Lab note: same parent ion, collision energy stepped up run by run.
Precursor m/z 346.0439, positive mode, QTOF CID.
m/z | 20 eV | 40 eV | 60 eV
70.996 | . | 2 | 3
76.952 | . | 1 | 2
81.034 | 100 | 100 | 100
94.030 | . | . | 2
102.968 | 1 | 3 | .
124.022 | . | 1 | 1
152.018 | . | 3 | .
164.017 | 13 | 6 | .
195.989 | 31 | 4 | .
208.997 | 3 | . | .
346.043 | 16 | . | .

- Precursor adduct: [M+H]+
- What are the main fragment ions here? 195.989 C8H6NOS2+; 164.017 C8H6NOS+; 81.034 C5H5O+
- what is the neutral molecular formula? C14H11N5O2S2
- Structural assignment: s1cc(CSc2nnnn2Cc2ccco2)nc1-c1ccoc1
